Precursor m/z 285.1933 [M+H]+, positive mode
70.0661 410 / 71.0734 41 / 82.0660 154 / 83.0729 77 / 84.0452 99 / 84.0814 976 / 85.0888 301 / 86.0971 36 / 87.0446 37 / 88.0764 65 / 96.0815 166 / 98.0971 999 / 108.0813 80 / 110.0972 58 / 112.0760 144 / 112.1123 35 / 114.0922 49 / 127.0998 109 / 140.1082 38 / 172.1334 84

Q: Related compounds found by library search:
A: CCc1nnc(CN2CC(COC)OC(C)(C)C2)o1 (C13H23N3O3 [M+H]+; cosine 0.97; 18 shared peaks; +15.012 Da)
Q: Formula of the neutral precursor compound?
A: C13H24N4O3
Q: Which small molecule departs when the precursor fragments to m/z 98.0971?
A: C7H13N3O3
Q: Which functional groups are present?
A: methoxy, tertiary amine, morpholine
Q: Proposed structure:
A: COCC1CN(Cc2nc(N(C)C)no2)CC(C)(C)O1
Q: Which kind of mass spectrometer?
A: Bruker timsTOF Pro 2
Q: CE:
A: 60 eV
Q: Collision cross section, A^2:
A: 165.7
